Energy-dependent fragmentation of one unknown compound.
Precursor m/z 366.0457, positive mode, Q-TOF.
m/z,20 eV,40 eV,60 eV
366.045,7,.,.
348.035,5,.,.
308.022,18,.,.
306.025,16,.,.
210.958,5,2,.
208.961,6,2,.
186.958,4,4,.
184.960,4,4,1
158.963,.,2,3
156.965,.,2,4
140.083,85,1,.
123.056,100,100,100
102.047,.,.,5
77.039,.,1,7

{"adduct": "[M+H]+", "fragments": "306.025 C13H13BrN3O+, 140.083 C6H10N3O+, 123.056 C6H7N2O+", "formula": "C15H16BrN3O3", "smiles": "Cc1cc(C(=O)NC(CC(=O)O)c2cccc(Br)c2)nn1C"}
